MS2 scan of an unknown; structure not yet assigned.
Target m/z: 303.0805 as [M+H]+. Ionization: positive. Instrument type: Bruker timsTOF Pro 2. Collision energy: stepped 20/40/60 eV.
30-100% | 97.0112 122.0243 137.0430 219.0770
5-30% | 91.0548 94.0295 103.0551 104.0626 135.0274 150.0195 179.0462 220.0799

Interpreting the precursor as [M+H]+ gives M = 303.0805 - 1.0073, i.e. 302.0732 Da.
Mass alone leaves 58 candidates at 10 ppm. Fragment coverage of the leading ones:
C8H14N8OS2 +0.1 ppm, 87%
C12H15FN2O4S -1.4 ppm, 100%
C15H14N2O3S +2.4 ppm, 100%
C10H15ClN6OS +5.2 ppm, 100%
C9H15N6O2PS +5.8 ppm, 100%
Tied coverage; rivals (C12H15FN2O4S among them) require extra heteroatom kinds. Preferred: C15H14N2O3S, +2.4 ppm, RDBE 10.
Key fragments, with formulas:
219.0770 C11H11N2O3+, loss of C4H4S
150.0195 C7H4NO3+, loss of C8H11NS
137.0430 C8H9S+, loss of C7H6N2O3
135.0274 C8H7S+, loss of C7H8N2O3
122.0243 C6H4NO2+, loss of C9H11NOS
97.0112 C5H5S+, loss of C10H10N2O3
94.0295 C5H4NO+, loss of C10H11NO2S
Each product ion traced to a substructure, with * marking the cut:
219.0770 *C1CCCN1C(=O)c1cccc(C(=O)O)n1
150.0195 *C(=O)c1cccc(C(=O)O)n1
137.0430 *CCCC(*)c1cccs1
135.0274 *CCCC(*)c1cccs1
Answer: C15H14N2O3S, O=C(O)c1cccc(C(=O)N2CCCC2c2cccs2)n1
